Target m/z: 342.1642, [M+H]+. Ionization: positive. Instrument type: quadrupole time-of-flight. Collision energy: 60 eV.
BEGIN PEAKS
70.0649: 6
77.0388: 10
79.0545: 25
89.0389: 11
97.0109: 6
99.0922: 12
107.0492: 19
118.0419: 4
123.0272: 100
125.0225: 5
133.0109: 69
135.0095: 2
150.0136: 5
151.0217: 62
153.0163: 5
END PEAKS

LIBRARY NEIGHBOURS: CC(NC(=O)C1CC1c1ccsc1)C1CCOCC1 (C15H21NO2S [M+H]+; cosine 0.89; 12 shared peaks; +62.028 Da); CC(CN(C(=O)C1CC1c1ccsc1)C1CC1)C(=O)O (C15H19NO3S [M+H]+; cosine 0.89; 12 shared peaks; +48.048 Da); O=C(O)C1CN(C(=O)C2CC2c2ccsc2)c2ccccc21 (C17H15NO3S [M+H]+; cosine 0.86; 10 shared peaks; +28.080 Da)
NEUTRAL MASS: 341.1562
FORMULA: C19H23N3OS
GROUPS: amide; tertiary amine; pyridine; piperazine; thiophene
SMILES: O=C(C1CC1c1ccsc1)N1CCN(CCc2ccncc2)CC1
NAME: rac-1-[2-(pyridin-4-yl)ethyl]-4-[(1R,2R)-2-(thiophen-3-yl)cyclopropanecarbonyl]piperazine
